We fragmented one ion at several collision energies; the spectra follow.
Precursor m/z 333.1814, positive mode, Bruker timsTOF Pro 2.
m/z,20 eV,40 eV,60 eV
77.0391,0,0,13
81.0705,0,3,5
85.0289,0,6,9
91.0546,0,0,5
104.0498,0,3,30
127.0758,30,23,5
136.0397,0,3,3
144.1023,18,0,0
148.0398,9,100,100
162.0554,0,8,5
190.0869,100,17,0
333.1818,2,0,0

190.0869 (C11H12NO2+) is most intense at low collision energy but is overtaken by 148.0398 (C8H6NO2+) at high collision energy.
Give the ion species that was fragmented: [M+H]+. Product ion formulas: 190.0869 C11H12NO2+, 148.0398 C8H6NO2+, 144.1023 C7H14NO2+, 127.0758 C7H11O2+, 104.0498 C7H6N+, 77.0391 C6H5+. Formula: C18H24N2O4. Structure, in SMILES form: o1c(=O)[nH]c2ccc(C(NC(=O)CCC3CCCO3)C(C)C)cc12.
